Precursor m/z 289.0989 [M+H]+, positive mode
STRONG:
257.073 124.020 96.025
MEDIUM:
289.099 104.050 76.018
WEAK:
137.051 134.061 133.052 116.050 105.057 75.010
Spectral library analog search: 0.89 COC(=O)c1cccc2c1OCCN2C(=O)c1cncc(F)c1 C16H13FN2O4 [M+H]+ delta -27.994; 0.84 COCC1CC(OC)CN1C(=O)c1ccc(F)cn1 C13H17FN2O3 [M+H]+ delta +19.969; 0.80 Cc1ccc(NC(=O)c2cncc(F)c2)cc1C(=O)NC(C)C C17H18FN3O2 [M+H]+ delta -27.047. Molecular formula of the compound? C15H13FN2O3. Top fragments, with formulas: 257.073 C14H10FN2O2+, 124.020 C6H3FNO+, 104.050 C7H6N+, 96.025 C5H3FN+, 76.018 C5H2N+. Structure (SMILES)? COC(=O)c1ccccc1N(C)C(=O)c1cncc(F)c1. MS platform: Bruker timsTOF Pro 2. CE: stepped 20/40/60 eV. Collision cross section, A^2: 162.1.
